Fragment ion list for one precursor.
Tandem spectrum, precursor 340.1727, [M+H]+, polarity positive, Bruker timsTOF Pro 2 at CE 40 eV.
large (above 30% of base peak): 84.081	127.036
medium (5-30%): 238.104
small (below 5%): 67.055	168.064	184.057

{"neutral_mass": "339.1646", "precursor_ion": "C18H24F2NO3+", "fragments": "238.104 C13H14F2NO+, 127.036 C7H5F2+, 84.081 C5H10N+", "diagnostic_ions": "84.081 = tetrahydropyridinium (piperidine type)", "formula": "C18H23F2NO3", "rdbe": "7", "groups": "amide; benzene ring; piperidine; aryl fluoride", "smiles": "O=C(Cc1ccc(F)c(F)c1)N1CCC(OCC2CCOC2)CC1"}
